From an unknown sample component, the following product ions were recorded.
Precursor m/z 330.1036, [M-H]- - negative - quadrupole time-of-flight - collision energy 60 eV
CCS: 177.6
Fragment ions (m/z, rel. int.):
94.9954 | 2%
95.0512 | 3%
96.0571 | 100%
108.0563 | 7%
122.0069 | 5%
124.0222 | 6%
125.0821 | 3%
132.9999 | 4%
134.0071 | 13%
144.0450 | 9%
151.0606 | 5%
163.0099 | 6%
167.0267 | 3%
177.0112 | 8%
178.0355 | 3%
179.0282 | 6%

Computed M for [M-H]-: 330.1036 + 1.0073 = 331.1109
Elemental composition C15H17N5O2S (+1.8 ppm, RDBE 10), picked from 59 formulas within 10 ppm.
Product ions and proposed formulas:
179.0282 C8H7N2OS-, loss of C7H9N3O
177.0112 C8H5N2OS-, loss of C7H11N3O
144.0450 C9H6NO-, loss of C6H10N4OS
134.0071 C7H4NS-, loss of C8H12N4O2
124.0222 C6H6NS-, loss of C9H10N4O2
108.0563 C5H6N3-, loss of C10H10N2O2S
96.0571 C4H6N3-, loss of C11H10N2O2S
Fragment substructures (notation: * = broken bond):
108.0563 *CCc1n[nH]c(C)n1
96.0571 *Cc1n[nH]c(C)n1
ID: Cc1nc(CCNC(=O)c2ccc3c(c2)NC(=O)C(C)S3)n[nH]1  FORMULA: C15H17N5O2S
